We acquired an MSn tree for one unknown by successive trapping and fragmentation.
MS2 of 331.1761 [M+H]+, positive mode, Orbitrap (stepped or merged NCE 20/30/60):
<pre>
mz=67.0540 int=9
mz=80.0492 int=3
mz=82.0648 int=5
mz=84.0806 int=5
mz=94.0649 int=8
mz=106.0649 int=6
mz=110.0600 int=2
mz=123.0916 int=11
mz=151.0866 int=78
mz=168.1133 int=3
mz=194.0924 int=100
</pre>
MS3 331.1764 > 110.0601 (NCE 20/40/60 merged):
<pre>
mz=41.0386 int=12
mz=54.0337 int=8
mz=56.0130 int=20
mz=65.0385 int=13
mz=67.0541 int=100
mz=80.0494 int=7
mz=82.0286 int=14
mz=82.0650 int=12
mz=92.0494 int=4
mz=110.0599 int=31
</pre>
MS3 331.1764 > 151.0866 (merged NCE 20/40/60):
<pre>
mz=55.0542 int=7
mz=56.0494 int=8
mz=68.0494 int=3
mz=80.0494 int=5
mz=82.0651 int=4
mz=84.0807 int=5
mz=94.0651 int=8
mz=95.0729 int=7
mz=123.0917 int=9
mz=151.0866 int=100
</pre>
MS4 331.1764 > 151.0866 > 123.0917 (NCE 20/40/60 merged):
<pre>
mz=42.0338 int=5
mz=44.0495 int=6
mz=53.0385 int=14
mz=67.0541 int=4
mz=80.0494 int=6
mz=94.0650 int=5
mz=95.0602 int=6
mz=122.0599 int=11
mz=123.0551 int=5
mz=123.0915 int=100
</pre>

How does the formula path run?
C17H23N4O3+ -(C11H15N3O2)-> C6H8NO+
C17H23N4O3+ -(C9H12N2O2)-> C8H11N2O+ -(CO)-> C7H11N2+
Question: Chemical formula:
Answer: C17H22N4O3
Question: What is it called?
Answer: 4-(5-AMINO-1,2-OXAZOL-3-YL)-N-(2-METHOXY-5-METHYLPHENYL)PIPERIDINE-1-CARBOXAMIDE
Question: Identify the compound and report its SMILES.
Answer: COc1ccc(C)cc1NC(=O)N1CCC(c2cc(N)on2)CC1
